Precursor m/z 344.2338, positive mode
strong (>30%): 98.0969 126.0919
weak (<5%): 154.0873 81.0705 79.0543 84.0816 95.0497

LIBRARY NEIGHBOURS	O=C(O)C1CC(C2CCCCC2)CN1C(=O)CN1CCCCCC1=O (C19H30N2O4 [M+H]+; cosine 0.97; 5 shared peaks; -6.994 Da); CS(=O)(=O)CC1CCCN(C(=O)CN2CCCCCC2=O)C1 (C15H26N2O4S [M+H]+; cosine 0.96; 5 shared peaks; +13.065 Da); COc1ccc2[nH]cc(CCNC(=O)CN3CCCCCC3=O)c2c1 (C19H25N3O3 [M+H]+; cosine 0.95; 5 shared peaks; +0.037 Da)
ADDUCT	[M+H]+
FORMULA	C20H29N3O2
RDBE	8
SMILES	Cc1cccc(NC2CCN(C(=O)CN3CCCCCC3=O)CC2)c1
INSTRUMENT	Bruker timsTOF Pro 2
COLLISION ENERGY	60 eV
CCS	180.9
